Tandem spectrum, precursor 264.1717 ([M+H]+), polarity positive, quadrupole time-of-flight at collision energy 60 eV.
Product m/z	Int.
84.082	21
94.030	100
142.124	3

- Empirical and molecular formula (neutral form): C14H21N3O2
- Precursor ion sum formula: C14H22N3O2+
- Peak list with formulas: 94.030 C5H4NO+; 84.082 C5H10N+
- Canonical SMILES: CCCNC(=O)C1CCCN(C(=O)c2cc[nH]c2)C1
- Known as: N-propyl-1-(1H-pyrrole-3-carbonyl)piperidine-3-carboxamide
